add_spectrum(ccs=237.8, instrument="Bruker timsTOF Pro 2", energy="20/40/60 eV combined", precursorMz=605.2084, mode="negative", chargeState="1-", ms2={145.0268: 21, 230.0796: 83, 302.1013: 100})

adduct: [2M-H]-
neutral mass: 303.1082
formula: C14H16F3NO3
fragments: 302.1013 C14H15F3NO3-, 230.0796 C11H11F3NO-
rdbe: 6
smiles: CC(C)N(CCC(=O)O)C(=O)c1ccc(C(F)(F)F)cc1
